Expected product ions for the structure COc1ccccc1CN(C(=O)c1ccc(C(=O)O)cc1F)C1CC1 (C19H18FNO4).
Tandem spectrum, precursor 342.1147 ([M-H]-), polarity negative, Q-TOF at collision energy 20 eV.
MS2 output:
peak_mz <- c(95.0295, 160.0766, 172.0766, 193.0654, 195.0819, 222.0558, 236.0715, 248.1075, 263.0951, 278.1183, 298.1247, 342.1145)
abundance <- c(4, 3, 3, 5, 4, 3, 3, 3, 100, 17, 59, 66)
ion <- c("C6H4F-", "C10H10NO-", "C11H10NO-", NA, NA, NA, "C15H10NO2-", "C17H14NO-", "C17H13NO2-", "C18H16NO2-", "C18H17FNO2-", "C19H17FNO4-")
